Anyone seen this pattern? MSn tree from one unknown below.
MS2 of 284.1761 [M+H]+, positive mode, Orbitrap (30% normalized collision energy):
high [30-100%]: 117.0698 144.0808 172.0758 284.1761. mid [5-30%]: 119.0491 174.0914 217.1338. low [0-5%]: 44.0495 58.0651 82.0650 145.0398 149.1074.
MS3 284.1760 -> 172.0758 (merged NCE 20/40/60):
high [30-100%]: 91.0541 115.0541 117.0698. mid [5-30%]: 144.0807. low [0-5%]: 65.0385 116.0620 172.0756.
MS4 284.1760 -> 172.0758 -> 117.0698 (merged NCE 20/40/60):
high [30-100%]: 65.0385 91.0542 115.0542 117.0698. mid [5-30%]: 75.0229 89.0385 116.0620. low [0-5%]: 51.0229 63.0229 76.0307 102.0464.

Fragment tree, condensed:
C17H22N3O+ -(C6H12N2)-> C11H10NO+ -(C2HNO)-> C9H9+
Question: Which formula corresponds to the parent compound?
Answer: C17H21N3O
Question: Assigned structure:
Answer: Cc1ccc(-c2nc(CN3CC4CNCC4C3)co2)cc1
